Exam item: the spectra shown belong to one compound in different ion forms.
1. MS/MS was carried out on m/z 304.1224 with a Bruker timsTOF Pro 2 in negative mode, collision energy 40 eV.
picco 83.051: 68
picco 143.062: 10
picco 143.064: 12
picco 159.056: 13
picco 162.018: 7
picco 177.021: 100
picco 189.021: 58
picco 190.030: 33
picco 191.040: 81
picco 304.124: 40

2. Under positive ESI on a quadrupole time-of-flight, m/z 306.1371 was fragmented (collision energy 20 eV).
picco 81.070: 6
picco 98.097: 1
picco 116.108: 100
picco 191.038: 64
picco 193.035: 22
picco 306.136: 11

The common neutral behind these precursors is 305.1297 from 304.1224 as [M-H]-; 305.1298 from 306.1371 as [M+H]+.
Question: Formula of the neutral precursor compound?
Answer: C16H20ClN3O
Question: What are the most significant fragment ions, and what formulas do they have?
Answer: from the [M+H]+ precursor, 191.038 C10H8ClN2+; 116.108 C6H14NO+; 81.070 C6H9+
Question: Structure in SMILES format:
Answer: OCC1(CNCc2c[nH]nc2-c2ccc(Cl)cc2)CCC1
Question: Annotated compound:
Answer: {1-[({[3-(4-chlorophenyl)-1H-pyrazol-4-yl]methyl}amino)methyl]cyclobutyl}methanol
